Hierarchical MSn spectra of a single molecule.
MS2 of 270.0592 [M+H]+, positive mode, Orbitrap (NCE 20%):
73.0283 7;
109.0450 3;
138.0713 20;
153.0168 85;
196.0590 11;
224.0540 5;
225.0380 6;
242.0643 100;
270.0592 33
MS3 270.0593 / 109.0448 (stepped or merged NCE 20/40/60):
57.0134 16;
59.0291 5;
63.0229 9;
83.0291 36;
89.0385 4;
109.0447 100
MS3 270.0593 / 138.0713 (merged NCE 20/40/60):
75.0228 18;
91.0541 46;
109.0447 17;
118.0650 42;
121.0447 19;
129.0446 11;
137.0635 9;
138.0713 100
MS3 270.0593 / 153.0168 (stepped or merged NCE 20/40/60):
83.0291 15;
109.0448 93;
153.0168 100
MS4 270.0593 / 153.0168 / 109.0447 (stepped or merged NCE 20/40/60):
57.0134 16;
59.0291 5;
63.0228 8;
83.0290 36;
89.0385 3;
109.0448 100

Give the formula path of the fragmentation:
C12H13FNO3S+, minus C5H7NO3S gives C7H6F+
C12H13FNO3S+, minus C4H4O3S gives C8H9FN+
C12H13FNO3S+, minus C4H7NO3 gives C8H6FS+, minus CS gives C7H6F+
FORMULA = C12H12FNO3S
SMILES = O=C(O)C1CSC(Cc2ccc(F)cc2)C(=O)N1
NAME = 6-(4-fluorobenzyl)-5-oxothiomorpholine-3-carboxylic acid
